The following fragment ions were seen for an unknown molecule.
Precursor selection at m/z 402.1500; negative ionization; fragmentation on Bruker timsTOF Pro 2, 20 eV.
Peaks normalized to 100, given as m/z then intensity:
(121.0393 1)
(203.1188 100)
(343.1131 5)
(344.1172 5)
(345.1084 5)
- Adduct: [M+HCOO]-
- Which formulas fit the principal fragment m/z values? 203.1188 C12H15N2O-
- So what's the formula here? C19H23N3O2S
- Unsaturation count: 10
- What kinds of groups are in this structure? amide, urea, benzene ring, piperidine, thiophene
- SMILES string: CC(NC(=O)N1CCC(NC(=O)c2ccccc2)CC1)c1cccs1
